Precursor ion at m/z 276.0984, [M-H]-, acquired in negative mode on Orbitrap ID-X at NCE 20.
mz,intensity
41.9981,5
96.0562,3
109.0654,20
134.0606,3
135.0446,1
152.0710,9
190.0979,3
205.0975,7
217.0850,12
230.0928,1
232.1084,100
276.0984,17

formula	C13H15N3O4
rdbe	8
groups	carboxylic acid, amide, furan, pyrazole
smiles	Cc1oc(C)c(C(=O)Nc2cnn(CC(=O)O)c2)c1C
name	2-[4-(2,4,5-trimethylfuran-3-amido)-1H-pyrazol-1-yl]acetic acid
